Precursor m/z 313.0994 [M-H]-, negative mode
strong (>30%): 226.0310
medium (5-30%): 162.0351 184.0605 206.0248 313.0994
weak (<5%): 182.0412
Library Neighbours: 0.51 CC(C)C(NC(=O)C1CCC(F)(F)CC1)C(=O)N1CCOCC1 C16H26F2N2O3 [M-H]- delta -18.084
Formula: C14H16F2N2O4
Groups: carboxylic acid, amide, tertiary amine, benzene ring, morpholine, aryl fluoride
Smiles: O=C(CC(C(=O)O)N1CCOCC1)Nc1ccc(F)cc1F
Instrument: Orbitrap ID-X
Collision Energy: NCE 20
